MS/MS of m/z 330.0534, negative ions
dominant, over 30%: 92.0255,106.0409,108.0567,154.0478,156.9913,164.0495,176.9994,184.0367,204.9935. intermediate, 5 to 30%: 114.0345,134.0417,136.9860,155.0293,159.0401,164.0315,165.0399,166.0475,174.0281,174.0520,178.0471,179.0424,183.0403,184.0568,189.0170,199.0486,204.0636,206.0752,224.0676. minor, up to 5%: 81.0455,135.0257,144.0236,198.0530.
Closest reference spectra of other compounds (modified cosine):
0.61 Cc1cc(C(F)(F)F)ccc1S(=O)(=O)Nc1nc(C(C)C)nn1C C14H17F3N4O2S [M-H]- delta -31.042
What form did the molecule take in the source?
[M-H]-
Possible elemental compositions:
C9H18ClN3O6S (+0.6 ppm), C13H12F3N3O2S (+1.3 ppm), C10H19ClNO7P (+5.8 ppm), C15H11ClFN5O (-8.9 ppm); 83 CHNOPSFCl formulas within 10 ppm
What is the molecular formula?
C13H12F3N3O2S
Product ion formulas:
204.9935 C8H4F3OS-, 176.9994 C7H4F3S-, 108.0567 C5H6N3-, 106.0409 C5H4N3-, 92.0255 C4H2N3-
How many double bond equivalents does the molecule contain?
8
Connectivity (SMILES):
Cc1ccnc(NS(=O)(=O)c2ccc(C(F)(F)F)cc2C)n1
MS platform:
Bruker timsTOF Pro 2
Collision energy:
60 eV
CCS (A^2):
166.4
